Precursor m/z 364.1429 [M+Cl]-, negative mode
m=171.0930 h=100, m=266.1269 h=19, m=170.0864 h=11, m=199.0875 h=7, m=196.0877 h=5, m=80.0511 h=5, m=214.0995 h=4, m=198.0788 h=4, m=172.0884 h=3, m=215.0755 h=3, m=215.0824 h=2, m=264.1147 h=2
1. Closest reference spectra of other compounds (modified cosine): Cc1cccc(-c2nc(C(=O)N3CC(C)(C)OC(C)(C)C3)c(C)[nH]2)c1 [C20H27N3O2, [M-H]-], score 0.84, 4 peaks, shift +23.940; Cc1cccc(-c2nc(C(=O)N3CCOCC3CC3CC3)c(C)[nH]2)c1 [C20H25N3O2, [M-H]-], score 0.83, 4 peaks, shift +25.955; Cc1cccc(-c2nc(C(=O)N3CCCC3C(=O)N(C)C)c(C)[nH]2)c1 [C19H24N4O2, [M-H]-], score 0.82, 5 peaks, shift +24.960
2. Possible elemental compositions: C18H23N3O3 (-1.3 ppm), C15H24FN3O4 (-4.8 ppm), C16H20FN7 (-8.9 ppm); 36 CHNOPSFCl formulas within 10 ppm
3. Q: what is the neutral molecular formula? C18H23N3O3
4. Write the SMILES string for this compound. COC1CC(CO)N(C(=O)c2nc(-c3cccc(C)c3)[nH]c2C)C1
5. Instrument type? Bruker timsTOF Pro 2
6. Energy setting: 60 eV
7. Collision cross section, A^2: 267.4
